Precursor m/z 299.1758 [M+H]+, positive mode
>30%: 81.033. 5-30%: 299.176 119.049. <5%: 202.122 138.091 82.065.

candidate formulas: C18H22N2O2 (+1.3 ppm), C10H26N4O4S (+3.5 ppm), C16H27O3P (-4.2 ppm); 14 CHNOPSFCl formulas within 5 ppm
formula: C18H22N2O2
fragments: 202.122 C13H16NO+, 119.049 C8H7O+, 81.033 C5H5O+
smiles: Cc1ccc(C(=O)N2CCC(NCc3ccco3)CC2)cc1
instrument: Orbitrap ID-X
collision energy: NCE 20
